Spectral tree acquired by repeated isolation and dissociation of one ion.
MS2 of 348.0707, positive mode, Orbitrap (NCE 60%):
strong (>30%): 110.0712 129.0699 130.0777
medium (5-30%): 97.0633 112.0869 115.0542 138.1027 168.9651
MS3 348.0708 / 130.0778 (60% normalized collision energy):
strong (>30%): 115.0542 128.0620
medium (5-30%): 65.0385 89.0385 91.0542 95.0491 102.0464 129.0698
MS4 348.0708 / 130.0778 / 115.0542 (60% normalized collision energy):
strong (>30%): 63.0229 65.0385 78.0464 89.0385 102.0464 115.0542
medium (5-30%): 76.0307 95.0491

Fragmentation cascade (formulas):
C16H19BrN3O+, minus C6H9BrN3O gives C10H10+, minus CH3 gives C9H7+
{"adduct": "[M+H]+", "formula": "C16H18BrN3O", "smiles": "CN(C(=O)C1(Cc2ccccc2Br)CC1)c1ccn(C)n1"}
